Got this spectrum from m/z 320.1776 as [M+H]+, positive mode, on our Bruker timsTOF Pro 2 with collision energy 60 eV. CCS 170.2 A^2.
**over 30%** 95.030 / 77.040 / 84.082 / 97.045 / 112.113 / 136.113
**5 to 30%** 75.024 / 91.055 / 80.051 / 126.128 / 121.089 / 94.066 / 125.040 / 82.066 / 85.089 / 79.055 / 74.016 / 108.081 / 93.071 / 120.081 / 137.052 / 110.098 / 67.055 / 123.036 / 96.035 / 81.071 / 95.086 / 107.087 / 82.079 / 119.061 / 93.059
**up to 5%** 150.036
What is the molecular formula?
C17H22FN3O2
Name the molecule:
4-(1-{3-[(2-fluorophenoxy)methyl]-1,2,4-oxadiazol-5-yl}propan-2-yl)piperidine
Candidate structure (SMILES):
CC(Cc1nc(COc2ccccc2F)no1)C1CCNCC1
